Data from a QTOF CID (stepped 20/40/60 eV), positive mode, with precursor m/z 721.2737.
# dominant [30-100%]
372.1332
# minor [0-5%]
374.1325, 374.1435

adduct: [2M+Na]+
formula: C20H19N3O3
precursor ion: C40H38N6NaO6+
rdbe: 13
